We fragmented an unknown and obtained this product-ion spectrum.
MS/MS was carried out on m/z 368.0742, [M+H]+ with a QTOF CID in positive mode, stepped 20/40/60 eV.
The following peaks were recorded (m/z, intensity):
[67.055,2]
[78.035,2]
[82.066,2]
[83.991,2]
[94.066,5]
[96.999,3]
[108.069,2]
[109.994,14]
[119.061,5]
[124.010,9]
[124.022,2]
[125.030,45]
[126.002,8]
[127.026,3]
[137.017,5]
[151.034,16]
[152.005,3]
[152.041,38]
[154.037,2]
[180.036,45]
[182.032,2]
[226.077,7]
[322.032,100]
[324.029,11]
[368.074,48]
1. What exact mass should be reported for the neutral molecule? 367.0660
2. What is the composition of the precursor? C15H18N3O4S2+
3. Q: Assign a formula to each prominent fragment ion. 322.032 C13H12N3O3S2+; 180.036 C8H8N2OS+; 152.041 C7H8N2S+; 151.034 C7H7N2S+; 126.002 C5H4NOS+; 125.030 C6H7NS+; 124.010 C5H4N2S+; 109.994 C4H2N2S+
4. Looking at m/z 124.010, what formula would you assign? C5H4N2S+
5. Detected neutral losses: C2H6O (ethanol) to 322.032
6. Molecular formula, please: C15H17N3O4S2
7. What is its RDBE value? 9
8. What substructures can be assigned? ester, aniline nitrogen, sulfonamide, pyridine, thiazole
9. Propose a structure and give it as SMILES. CCOC(=O)c1nc2c(s1)N(S(=O)(=O)c1cccnc1)CCCC2
10. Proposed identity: ethyl 4-(pyridine-3-sulfonyl)-4H,5H,6H,7H,8H-[1,3]thiazolo[5,4-b]azepine-2-carboxylate
